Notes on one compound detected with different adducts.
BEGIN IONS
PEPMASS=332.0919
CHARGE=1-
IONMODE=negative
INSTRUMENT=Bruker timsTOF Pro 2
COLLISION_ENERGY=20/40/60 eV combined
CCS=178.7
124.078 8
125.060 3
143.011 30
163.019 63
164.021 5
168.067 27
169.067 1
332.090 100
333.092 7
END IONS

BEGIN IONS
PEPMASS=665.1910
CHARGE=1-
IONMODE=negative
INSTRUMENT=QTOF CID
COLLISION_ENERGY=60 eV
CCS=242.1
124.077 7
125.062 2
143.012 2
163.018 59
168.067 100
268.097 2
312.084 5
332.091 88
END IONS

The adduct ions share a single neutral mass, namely 333.0992 from 332.0919 as [M-H]-; 333.0991 from 665.1910 as [2M-H]-.
1. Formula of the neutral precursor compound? C15H15F4NO3
2. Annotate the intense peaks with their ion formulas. from the [2M-H]- precursor, 168.067 C8H10NO3-, 163.018 C7H3F4-, 124.077 C7H10NO-
3. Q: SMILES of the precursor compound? FC(F)(F)c1cccc(C(=O)NC2CCC(C(=O)O)CC2)c1F
